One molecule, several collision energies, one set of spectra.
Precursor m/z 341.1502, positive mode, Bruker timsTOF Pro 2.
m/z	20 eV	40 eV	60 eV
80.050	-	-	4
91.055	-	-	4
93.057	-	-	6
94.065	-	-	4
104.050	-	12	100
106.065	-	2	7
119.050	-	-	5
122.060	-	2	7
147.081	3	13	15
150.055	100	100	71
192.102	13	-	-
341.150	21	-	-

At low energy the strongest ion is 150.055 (C8H8NO2+), but at high energy 104.050 (C7H6N+) outgrows it.
Adduct: [M+H]+
Best-fit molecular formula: C19H20N2O4
Resolved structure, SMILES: O=C(Cc1ccc2c(c1)CCCO2)NC(Cc1ccncc1)C(=O)O
